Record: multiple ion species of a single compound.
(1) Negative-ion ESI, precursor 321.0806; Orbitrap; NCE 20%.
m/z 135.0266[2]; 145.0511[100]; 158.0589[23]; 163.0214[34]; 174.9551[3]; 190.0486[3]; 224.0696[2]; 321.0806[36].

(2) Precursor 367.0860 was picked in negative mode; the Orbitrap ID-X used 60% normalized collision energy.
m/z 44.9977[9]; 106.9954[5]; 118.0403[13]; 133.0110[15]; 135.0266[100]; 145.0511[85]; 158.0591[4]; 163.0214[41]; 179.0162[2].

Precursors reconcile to 322.0879 from 321.0806 as [M-H]-, 322.0878 from 367.0860 as [M+HCOO]-.
Molecular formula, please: C17H14N4OS
Determine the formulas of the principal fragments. from the [M-H]- precursor, 163.0214 C9H7OS-; 158.0589 C8H6N4-; 145.0511 C7H5N4-
Which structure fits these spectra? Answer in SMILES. c1coc(C(CNc2ncnc3ncccc23)c2ccsc2)c1
